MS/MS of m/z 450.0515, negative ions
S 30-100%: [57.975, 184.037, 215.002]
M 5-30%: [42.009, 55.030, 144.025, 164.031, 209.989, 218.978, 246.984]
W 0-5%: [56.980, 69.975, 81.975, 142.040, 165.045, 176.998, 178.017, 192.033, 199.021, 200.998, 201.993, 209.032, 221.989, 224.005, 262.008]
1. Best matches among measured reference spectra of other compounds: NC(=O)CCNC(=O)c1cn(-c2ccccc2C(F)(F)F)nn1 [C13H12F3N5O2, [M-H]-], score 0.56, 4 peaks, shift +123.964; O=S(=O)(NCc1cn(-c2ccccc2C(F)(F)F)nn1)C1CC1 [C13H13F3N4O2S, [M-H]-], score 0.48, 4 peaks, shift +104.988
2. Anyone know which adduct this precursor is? [M-H]-
3. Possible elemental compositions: C12H21Cl2FN5O6P (-0.6 ppm), C18H13ClF3N7S (-1.3 ppm), C21H6FN9O3 (+2.2 ppm), C18H15F5NO5P (-4.5 ppm); 174 CHNOPSFCl formulas within 5 ppm
4. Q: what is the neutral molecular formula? C18H13ClF3N7S
5. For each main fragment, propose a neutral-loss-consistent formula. 218.978 C10H4ClN2S-, 209.989 C8H5ClN3S-, 178.017 C8H5ClN3-, 176.998 C5HN6S-
6. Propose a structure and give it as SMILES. Cn1c(SCc2nnnn2-c2ccc(C(F)(F)F)cc2)nnc1-c1ccccc1Cl
7. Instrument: Orbitrap ID-X
8. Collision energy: 60% (normalized)
